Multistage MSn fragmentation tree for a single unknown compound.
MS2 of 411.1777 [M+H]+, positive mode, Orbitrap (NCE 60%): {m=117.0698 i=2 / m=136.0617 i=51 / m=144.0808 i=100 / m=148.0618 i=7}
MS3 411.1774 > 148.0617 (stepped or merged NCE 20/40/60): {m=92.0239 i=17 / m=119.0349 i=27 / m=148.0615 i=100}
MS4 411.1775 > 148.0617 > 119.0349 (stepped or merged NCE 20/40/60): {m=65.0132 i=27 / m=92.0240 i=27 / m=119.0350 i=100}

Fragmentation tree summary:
C20H23N6O4+ -(C14H17NO4)-> C6H6N5+ -(CH3N)-> C5H3N4+
{"formula": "C20H22N6O4", "smiles": "OCC1OC(n2cnc3c(NCCc4c[nH]c5ccccc45)ncnc32)C(O)C1O", "name": "A2AR-agonist-1"}
